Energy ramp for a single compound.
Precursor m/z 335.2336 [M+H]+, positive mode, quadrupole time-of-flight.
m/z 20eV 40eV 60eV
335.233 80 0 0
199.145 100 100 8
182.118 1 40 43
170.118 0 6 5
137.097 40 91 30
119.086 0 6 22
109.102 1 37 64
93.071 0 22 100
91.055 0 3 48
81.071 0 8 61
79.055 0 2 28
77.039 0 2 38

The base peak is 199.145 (C10H19N2O2+) when the collision energy is low and 93.071 (C7H9+) when it is high.
Assign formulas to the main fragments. 199.145 C10H19N2O2+; 182.118 C10H16NO2+; 137.097 C9H13O+; 119.086 C9H11+; 109.102 C8H13+; 93.071 C7H9+; 91.055 C7H7+; 81.071 C6H9+
Based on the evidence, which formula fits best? C19H30N2O3
Output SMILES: CC1CCC(=CC(=O)N2CCC(C3OCCC3C(N)=O)CC2)CC1
